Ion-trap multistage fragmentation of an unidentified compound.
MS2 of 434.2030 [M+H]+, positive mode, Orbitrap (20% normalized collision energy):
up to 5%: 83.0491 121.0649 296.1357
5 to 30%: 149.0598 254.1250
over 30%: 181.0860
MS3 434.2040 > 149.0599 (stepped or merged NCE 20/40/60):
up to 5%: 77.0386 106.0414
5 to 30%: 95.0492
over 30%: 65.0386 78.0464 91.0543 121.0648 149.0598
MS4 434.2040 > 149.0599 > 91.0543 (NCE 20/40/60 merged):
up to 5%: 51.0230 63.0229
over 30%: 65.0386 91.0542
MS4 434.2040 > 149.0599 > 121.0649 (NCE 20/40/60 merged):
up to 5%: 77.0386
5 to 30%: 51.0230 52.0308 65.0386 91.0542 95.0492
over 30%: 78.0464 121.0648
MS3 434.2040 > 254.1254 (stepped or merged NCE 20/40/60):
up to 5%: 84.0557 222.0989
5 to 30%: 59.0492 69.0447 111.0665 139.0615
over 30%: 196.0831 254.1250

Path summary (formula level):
C20H28N5O6+ -(C11H19N5O4)-> C9H9O2+ -(C2H2O2)-> C7H7+
C20H28N5O6+ -(C11H19N5O4)-> C9H9O2+ -(CO)-> C8H9O+
C20H28N5O6+ -(C10H12O3)-> C10H16N5O3+
Predicted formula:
C20H27N5O6
Best-matching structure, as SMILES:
COCCn1c(NC(CO)c2ccc(OC)c(OC)c2)nc2c1c(=O)n(C)c(=O)n2C
Name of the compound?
Sdz mks 492
